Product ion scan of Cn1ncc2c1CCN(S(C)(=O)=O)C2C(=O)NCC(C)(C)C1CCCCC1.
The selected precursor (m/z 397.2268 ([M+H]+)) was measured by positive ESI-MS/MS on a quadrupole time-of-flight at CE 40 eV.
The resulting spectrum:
109.0765:10 121.0767:14 135.0797:3 136.0875:59 149.0716:19 164.0826:2 178.0984:5 214.0652:100 216.0807:11 274.2283:7 317.2345:4 397.2272:84
